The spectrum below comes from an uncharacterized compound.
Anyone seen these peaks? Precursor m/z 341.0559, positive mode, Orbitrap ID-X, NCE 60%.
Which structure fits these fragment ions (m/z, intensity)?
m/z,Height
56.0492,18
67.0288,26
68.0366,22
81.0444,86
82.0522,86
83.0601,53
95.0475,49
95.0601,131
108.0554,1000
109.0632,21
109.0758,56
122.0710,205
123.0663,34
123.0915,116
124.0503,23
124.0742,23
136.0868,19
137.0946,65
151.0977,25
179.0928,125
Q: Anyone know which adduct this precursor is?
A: [M+H]+
Q: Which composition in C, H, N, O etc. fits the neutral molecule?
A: C14H14Cl2N4O2
Q: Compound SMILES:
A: CC(Oc1cc(Cl)ccc1Cl)C(=O)NN=Cc1ccnn1C
